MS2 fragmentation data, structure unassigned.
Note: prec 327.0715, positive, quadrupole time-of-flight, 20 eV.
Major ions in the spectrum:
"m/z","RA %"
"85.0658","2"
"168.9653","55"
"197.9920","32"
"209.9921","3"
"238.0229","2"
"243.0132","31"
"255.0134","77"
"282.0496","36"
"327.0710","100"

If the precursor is [M+H]+, then M = 327.0715 - 1.0073 = 326.0642 Da.
Elemental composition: C14H19BrN2O2, +3.8 ppm, RDBE 6.
How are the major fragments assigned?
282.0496 C13H17BrNO+, loss of formamide (or NH3 + CO) (CH3NO)
255.0134 C10H12BrN2O+, loss of C4H8O
243.0132 C9H12BrN2O+, loss of C5H8O
197.9920 C8H9BrN+, loss of C6H11NO2
168.9653 C7H6Br+, loss of C7H14N2O2
Cleavage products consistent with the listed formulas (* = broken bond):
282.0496 *CN(Cc1cccc(Br)c1)C1CCOCC1
255.0134 *C(*)N(CC(N)=O)Cc1cccc(Br)c1
243.0132 *N(CC(N)=O)Cc1cccc(Br)c1
197.9920 *CN(*)Cc1cccc(Br)c1
Identified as NC(=O)CN(Cc1cccc(Br)c1)C1CCOCC1 (molecular formula C14H19BrN2O2).
